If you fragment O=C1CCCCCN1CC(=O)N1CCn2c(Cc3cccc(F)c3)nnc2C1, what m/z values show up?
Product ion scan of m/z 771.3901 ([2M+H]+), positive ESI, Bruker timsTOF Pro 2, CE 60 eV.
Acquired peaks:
386.1992,73.3% <C20H25FN5O2+>
154.0868,100.0% <C8H12NO2+>
126.0918,63.6% <C7H12NO+>
98.0969,7.1% <C6H12N+>
